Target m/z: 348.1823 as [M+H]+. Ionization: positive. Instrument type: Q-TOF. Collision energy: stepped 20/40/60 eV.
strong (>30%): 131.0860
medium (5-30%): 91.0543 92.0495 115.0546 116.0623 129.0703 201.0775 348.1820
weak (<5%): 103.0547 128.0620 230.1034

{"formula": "C20H21N5O", "groups": "urea, benzene ring, pyridine, pyrazole", "smiles": "O=C(NCc1ccc(C2CC2)cc1)Nc1cnn(Cc2ccccn2)c1"}
